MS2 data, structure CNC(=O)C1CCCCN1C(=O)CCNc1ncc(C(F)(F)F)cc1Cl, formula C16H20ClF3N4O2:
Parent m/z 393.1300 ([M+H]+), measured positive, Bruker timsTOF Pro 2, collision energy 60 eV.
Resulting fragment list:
over 30% at m/z 84.081 [C5H10N+], 138.092, 209.010.
5 to 30% at m/z 179.983 [C6H2ClF3N+].
up to 5% at m/z 146.022 [C6H3F3N+], 173.033 [C7H4F3N2+], 181.998 [C6H4ClF3N+].
